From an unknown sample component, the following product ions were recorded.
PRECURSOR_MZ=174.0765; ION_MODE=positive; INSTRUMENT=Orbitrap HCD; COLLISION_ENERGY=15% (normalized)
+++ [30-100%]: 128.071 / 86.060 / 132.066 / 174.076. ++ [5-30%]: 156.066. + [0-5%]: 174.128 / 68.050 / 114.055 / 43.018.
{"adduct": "[M+H]+", "neutral_mass": "173.0688", "precursor_ion": "C7H12NO4+", "fragments": "156.066 C7H10NO3+; 132.066 C5H10NO3+; 128.071 C6H10NO2+; 86.060 C4H8NO+; 68.050 C4H6N+", "neutral_losses": "H2O (water) to 156.066, C2H2O (ketene) to 132.066, CH2O2 (formic acid (or H2O + CO)) to 128.071", "formula": "C7H11NO4", "rdbe": "3", "class": "Carboxylic acids and derivatives / Amino acids, peptides, and analogues", "groups": "carboxylic acid, amide, alcohol, pyrrolidine", "smiles": "CC(=O)N1CC(O)CC1C(=O)O"}
